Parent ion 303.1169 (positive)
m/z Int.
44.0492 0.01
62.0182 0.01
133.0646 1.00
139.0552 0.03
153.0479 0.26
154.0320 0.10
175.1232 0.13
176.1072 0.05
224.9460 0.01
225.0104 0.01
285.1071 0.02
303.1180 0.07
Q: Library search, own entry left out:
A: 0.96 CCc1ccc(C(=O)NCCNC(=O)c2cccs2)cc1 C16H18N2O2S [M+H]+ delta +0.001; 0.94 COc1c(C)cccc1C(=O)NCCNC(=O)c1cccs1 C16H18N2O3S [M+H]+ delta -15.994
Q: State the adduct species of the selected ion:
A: [M+H]+
Q: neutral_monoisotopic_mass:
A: 302.1089
Q: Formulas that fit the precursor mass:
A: C11H21F3N2S2 (-0.7 ppm), C13H19FN2O3S (-1.4 ppm), C16H18N2O2S (+2.4 ppm); 23 CHNOPSFCl formulas within 5 ppm
Q: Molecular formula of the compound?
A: C16H18N2O2S
Q: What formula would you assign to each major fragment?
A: 176.1072 C11H14NO+, 175.1232 C11H15N2+, 154.0320 C7H8NOS+, 153.0479 C7H9N2S+, 133.0646 C9H9O+
Q: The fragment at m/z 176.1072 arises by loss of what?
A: C5H5NOS
Q: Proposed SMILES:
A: Cc1ccc(C(=O)NCCNC(=O)c2cccs2)cc1C
Q: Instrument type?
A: Orbitrap ID-X
Q: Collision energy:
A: 20% (normalized)
